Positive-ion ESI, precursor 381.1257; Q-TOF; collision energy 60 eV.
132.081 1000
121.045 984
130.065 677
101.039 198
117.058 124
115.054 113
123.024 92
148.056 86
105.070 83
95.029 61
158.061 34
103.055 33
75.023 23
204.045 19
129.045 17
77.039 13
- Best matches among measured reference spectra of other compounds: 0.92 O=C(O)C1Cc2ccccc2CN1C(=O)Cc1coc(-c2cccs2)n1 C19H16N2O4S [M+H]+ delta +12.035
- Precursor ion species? [M+H]+
- Give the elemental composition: C21H17FN2O4
- MS2 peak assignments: 132.081 C9H10N+; 130.065 C9H8N+; 101.039 C8H5+
- Contained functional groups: carboxylic acid, amide, benzene ring, aryl fluoride
- Which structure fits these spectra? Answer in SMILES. O=C(O)C1Cc2ccccc2CN1C(=O)Cc1coc(-c2ccc(F)cc2)n1
